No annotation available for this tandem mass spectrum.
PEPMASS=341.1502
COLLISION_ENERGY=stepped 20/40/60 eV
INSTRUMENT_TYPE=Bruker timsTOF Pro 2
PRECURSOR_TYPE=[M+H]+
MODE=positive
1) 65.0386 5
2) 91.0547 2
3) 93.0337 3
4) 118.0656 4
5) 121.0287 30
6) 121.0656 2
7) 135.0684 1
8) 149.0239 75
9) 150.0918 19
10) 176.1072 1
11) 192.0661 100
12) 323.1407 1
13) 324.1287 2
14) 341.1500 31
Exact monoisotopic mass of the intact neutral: 340.1423
Formula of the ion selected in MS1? C19H21N2O4+
m/z 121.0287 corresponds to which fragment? C7H5O2+
Which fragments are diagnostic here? 91.0547 = benzyl/tropylium
Predicted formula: C19H20N2O4
Total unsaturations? 11
Write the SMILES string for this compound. COc1ccccc1C1CNCCN1C(=O)c1cccc(C(=O)O)c1
Identify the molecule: 3-[2-(2-methoxyphenyl)piperazine-1-carbonyl]benzoic acid
